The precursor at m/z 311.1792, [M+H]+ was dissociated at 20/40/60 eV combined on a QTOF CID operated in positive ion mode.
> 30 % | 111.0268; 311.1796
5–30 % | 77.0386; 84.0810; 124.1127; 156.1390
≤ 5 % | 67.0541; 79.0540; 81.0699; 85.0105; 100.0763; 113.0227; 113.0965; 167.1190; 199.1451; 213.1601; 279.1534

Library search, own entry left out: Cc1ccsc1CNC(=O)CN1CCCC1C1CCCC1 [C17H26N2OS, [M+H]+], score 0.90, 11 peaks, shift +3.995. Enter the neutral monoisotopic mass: 310.1715. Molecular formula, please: C16H26N2O2S. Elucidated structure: COC1CCN(CC(=O)NCc2sccc2C)CC1(C)C.
